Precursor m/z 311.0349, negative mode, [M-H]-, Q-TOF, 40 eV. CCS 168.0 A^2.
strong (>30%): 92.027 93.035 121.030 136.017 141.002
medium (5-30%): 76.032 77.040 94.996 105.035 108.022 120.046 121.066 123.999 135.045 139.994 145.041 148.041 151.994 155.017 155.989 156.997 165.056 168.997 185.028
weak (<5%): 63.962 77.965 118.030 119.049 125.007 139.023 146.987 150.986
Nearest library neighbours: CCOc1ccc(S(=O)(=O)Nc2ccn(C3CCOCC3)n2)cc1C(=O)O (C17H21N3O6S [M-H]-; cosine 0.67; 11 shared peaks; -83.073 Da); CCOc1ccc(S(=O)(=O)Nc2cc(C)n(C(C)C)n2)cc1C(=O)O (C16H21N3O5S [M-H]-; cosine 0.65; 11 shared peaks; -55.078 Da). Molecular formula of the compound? C12H12N2O6S. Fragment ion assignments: 165.056 C9H9O3-, 141.002 C6H5O2S-, 139.994 C6H4O2S-, 121.066 C8H9O-, 121.030 C7H5O2-, 108.022 C6H4O2-, 93.035 C6H5O-, 92.027 C6H4O-. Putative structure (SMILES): CCOc1ccc(S(=O)(=O)Nc2cnoc2)cc1C(=O)O.
